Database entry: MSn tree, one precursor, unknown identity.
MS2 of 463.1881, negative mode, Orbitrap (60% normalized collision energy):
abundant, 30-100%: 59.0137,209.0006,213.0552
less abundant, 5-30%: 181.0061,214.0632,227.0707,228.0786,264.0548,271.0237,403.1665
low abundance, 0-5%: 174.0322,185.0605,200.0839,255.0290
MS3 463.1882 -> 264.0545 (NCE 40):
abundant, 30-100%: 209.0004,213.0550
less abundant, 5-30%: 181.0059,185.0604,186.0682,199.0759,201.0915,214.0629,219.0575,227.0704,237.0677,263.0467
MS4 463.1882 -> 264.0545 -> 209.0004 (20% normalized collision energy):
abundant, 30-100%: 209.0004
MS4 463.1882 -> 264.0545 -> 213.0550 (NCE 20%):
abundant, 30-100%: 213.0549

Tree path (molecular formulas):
C25H32ClO6- -(C11H19O3)-> C14H13ClO3- -(CH4Cl)-> C13H9O3-
{"adduct": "[M-H]-", "formula": "C25H33ClO6", "smiles": "Cc1c(Cl)c(O)c(CC=C(C)C(CC2(C)C(C)CCC(=O)C2C)OC(C)=O)c(O)c1C=O", "reported_from": "Neonectria coccinea, Nectria selenosporii"}
